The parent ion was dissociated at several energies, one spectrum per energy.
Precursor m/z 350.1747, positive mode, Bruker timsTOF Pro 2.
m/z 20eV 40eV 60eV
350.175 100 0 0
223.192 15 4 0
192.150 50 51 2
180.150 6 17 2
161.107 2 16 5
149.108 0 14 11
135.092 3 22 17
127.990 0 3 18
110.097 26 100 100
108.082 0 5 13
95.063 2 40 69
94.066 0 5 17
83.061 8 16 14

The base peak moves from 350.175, C17H25ClN5O+, at the lowest energy to 110.097, C7H12N+, at the highest.
1. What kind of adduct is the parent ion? [M+H]+
2. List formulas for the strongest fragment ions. 223.192 C12H23N4+; 192.150 C11H18N3+; 180.150 C10H18N3+; 161.107 C10H13N2+; 149.108 C9H13N2+; 135.092 C8H11N2+; 127.990 C5H3ClNO+; 110.097 C7H12N+
3. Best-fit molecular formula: C17H24ClN5O
4. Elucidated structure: CN(CC1CCCN(C)C1c1cncn1C)C(=O)c1cc(Cl)c[nH]1
